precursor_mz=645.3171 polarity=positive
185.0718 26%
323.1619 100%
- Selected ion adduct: [2M+H]+
- Exact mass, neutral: 322.1542
- Which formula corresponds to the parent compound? C17H18N6O
- Write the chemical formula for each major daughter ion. 323.1619 C17H19N6O+; 185.0718 C11H9N2O+
- Molecular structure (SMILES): Cc1ccnn1-c1ccc(C(=O)N2CCn3c(C)nnc3C2)cc1
- Instrument: Bruker timsTOF Pro 2
- Energy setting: stepped 20/40/60 eV
- Collision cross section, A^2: 243.7
